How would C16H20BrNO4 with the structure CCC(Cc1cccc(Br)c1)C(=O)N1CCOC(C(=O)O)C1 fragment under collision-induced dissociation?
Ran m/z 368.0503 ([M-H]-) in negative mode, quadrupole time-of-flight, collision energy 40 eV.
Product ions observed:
130.0507 / 100
298.0465 / 10
78.9188 / 9
255.0018 / 5
368.0509 / 5
280.0303 / 3
CCS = 181.2
